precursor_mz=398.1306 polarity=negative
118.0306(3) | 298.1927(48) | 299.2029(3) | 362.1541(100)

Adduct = [M+Cl]-
Neutral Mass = 363.1617
Candidate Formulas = C15H29ClF3NOS (+0.4 ppm), C18H25N3O3S (-1.3 ppm), C15H23F6NO2 (-5.8 ppm), C12H27F2N3O5S (-7.6 ppm), C21H21N3O3 (+8.0 ppm); 65 CHNOPSFCl formulas within 10 ppm
Formula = C18H25N3O3S
Fragments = 362.1541 C18H24N3O3S-
Groups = tertiary amine, sulfonamide, benzene ring, pyrrolidine
Smiles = O=S(=O)(Cc1noc2ccccc12)NC1CCN(CC2CCCC2)C1
Instrument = Bruker timsTOF Pro 2
Collision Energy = 20 eV
Ccs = 196.1
